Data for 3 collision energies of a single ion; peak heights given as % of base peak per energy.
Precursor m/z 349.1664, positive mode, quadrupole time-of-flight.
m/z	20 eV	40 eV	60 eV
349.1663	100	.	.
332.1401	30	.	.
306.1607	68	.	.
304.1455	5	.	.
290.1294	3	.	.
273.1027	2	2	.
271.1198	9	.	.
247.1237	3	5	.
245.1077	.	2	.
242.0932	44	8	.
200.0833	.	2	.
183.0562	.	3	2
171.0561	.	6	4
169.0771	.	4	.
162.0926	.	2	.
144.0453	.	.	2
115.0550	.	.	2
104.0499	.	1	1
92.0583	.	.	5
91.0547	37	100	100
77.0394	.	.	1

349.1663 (C20H21N4O2+) rules the low-energy spectrum, and 91.0547 (C7H7+) rules the high-energy one.
1. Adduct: [M+H]+
2. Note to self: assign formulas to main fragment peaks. 332.1401 C20H18N3O2+, 306.1607 C19H20N3O+, 242.0932 C13H12N3O2+, 91.0547 C7H7+
3. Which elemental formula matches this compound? C20H20N4O2
4. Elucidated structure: CN(Cc1ccccc1)C(=O)Cn1cc(C(N)=O)c(-c2ccccc2)n1
